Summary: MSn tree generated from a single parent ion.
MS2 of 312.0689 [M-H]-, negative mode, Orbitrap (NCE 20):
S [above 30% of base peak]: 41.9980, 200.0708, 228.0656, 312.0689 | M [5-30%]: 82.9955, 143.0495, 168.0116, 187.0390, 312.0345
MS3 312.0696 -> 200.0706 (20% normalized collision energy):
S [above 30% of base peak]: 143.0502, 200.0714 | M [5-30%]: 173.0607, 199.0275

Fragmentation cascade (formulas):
C17H14NO3S- -(C5H4OS)-> C12H10NO2-
Formula: C17H15NO3S
Smiles: O=C(NCC(O)c1ccc(-c2ccco2)cc1)c1cccs1
